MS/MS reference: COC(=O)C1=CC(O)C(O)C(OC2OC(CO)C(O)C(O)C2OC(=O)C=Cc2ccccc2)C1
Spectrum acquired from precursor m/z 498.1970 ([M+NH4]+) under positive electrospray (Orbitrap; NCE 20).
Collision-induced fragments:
131.049 72 C9H7O+
149.060 6 C9H9O2+
275.092 6 C15H15O5+
293.103 100 C15H17O6+
